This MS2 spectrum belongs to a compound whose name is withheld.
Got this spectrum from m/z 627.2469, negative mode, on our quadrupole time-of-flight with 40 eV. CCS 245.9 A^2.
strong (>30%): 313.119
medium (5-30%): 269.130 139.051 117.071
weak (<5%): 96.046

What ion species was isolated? [2M-H]-. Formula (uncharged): C17H18N2O4. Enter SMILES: Cc1nc(C)c(C(=O)N2CC(C(=O)O)C(c3ccccc3)C2)o1.
